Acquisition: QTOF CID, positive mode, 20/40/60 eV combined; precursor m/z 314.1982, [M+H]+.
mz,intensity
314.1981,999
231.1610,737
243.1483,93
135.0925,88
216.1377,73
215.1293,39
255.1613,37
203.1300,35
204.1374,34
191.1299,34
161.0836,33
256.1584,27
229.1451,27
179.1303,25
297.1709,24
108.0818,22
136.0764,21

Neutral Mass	313.1903
Precursor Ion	C17H24N5O+
Fragments	231.1610 C13H19N4+, 215.1293 C12H15N4+, 203.1300 C11H15N4+, 191.1299 C10H15N4+, 161.0836 C8H9N4+, 135.0925 C8H11N2+
Formula	C17H23N5O
Rdbe	9
Groups	aniline nitrogen, piperidine, pyrrolidine, pyrimidine
Smiles	Cc1cc(C2CCCN2c2cc(N3CCCCC3)ncn2)no1
